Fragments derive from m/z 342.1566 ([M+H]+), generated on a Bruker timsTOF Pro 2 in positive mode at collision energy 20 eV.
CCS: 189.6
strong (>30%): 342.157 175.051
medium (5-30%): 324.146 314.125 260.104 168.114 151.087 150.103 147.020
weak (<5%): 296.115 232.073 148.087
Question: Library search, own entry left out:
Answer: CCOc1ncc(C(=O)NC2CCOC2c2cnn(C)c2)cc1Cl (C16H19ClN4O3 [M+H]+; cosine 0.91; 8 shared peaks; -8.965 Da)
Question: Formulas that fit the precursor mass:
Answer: C17H19N5O3 (+1.6 ppm), C13H27NO7S (-4.4 ppm), C11H24ClN5O5 (+8.0 ppm), C12H17F2N9O (-9.1 ppm), C14H29Cl2N3S (+10.0 ppm); 44 CHNOPSFCl formulas within 10 ppm
Question: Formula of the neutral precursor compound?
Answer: C17H19N5O3
Question: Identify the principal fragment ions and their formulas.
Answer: 324.146 C17H18N5O2+; 260.104 C13H14N3O3+; 175.051 C9H7N2O2+; 151.087 C8H11N2O+; 150.103 C8H12N3+
Question: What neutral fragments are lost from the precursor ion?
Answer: H2O (water) to 324.146
Question: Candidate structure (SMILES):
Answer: CCc1noc2ncc(C(=O)NC3CCOC3c3ccnn3C)cc12
